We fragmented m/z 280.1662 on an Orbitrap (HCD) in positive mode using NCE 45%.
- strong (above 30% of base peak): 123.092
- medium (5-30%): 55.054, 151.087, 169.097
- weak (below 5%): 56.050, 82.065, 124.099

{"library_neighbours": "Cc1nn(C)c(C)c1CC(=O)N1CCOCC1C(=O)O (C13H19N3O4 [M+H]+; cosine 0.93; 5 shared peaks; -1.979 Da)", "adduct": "[M+H]+", "neutral_mass": "279.1583", "candidate_formulas": "C14H21N3O3 (+2.3 ppm), C12H23F2N3S (+3.0 ppm), C12H26NO4P (-3.7 ppm); 5 CHNOPSFCl formulas within 5 ppm", "formula": "C14H21N3O3", "smiles": "C(C1CC1)N(CC(=O)O)C(=O)Cc1c(C)nn(C)c1C", "name": "2-[N-(cyclopropylmethyl)-2-(1,3,5-trimethyl-1H-pyrazol-4-yl)acetamido]acetic acid"}
